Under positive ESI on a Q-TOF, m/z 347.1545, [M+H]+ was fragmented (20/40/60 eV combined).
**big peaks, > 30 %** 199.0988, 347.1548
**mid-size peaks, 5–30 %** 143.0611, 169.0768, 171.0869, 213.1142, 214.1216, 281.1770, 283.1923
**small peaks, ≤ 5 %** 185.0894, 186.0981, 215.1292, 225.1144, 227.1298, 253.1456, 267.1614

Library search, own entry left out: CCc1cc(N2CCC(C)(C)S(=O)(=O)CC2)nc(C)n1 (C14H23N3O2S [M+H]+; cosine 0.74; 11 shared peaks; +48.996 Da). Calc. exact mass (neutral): 346.1463. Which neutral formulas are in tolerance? C15H27N2O3PS (-2.2 ppm), C17H22N4O2S (+2.5 ppm), C14H21ClF2N6 (-3.5 ppm), C16H24ClFN2O3 (+3.7 ppm); 69 CHNOPSFCl formulas within 10 ppm. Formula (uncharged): C17H22N4O2S. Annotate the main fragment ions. 283.1923 C17H23N4+, 281.1770 C17H21N4+, 213.1142 C12H13N4+, 199.0988 C11H11N4+, 143.0611 C9H7N2+. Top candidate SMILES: CC1(C)CCN(c2cc(Nc3ccccc3)ncn2)CCS1(=O)=O.
